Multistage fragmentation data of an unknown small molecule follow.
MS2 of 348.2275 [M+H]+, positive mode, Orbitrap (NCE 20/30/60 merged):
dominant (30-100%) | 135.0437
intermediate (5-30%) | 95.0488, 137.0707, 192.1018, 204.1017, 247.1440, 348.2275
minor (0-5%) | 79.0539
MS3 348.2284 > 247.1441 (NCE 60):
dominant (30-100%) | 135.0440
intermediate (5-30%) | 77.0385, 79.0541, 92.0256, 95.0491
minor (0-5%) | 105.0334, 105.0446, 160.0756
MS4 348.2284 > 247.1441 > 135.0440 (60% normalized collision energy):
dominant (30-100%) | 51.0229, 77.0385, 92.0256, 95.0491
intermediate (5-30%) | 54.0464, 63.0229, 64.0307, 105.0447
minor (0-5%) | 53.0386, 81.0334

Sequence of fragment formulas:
C19H30N3O3+ -(C5H11NO)-> C14H19N2O2+ -(C6H12N2)-> C8H7O2+
1. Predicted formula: C19H29N3O3
2. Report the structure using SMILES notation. CCN(CC)C(=O)CN1CCCN(C(=O)c2ccccc2OC)CC1
